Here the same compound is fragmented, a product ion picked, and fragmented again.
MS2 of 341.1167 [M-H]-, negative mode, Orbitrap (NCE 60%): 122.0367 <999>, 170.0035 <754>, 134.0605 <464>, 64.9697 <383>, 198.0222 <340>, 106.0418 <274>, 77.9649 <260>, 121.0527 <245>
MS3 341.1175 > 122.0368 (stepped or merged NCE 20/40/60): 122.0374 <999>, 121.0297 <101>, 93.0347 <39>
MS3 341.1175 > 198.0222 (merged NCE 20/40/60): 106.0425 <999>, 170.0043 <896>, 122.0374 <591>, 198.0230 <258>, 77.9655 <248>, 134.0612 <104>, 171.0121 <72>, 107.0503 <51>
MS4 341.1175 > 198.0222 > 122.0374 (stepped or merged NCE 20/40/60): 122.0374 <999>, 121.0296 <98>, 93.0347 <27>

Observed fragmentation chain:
C15H21N2O5S- -(C7H13NO2)-> C8H8NO3S-
Proposed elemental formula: C15H22N2O5S. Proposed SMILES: C1CN(CC(=O)O)CCN(S(=O)(=O)c2ccc(OC)c(C)c2)C1.
